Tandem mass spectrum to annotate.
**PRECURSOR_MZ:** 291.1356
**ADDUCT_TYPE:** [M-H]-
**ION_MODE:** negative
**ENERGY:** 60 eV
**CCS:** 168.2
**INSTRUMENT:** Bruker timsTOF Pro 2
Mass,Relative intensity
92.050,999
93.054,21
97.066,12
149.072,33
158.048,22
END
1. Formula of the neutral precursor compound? C15H20N2O4
2. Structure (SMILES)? CNC(=O)c1ccccc1NC(=O)CC(C)(C)CC(=O)O
